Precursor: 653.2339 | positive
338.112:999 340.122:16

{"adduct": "[2M+Na]+", "formula": "C16H17N3O4", "rdbe": "10", "instrument": "Bruker timsTOF Pro 2", "collision_energy": "20 eV", "ccs": "232.9"}
